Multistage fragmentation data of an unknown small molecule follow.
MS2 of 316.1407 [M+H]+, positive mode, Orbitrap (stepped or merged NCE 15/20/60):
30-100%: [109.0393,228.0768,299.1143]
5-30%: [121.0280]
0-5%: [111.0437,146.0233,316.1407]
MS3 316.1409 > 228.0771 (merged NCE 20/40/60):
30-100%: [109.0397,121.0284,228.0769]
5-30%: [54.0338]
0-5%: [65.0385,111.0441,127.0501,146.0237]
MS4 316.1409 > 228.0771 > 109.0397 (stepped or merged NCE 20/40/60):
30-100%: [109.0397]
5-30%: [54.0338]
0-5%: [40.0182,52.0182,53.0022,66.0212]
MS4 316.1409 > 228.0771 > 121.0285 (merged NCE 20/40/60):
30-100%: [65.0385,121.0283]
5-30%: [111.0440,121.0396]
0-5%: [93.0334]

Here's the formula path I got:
C15H18N5O3+ -(C3H8N2O)-> C12H10N3O2+ -(C7H5NO)-> C5H5N2O+
1. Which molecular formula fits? C15H17N5O3
2. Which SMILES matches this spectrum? Cn1nccc1C(=O)Nc1ccc(C(=O)NCCC(N)=O)cc1
